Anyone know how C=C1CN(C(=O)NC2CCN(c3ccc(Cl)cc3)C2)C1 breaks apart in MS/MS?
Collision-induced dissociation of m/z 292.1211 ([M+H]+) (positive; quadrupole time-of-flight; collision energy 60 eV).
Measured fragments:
111.0001, 1000 <C6H4Cl+> / 117.0580, 288 <C8H7N+> / 130.0657, 148 <C9H8N+> / 138.0110, 729 <C7H5ClN+> / 143.0738, 250 <C10H9N+> / 178.0426, 183 <C10H9ClN+> / 180.0583, 224 <C10H11ClN+>
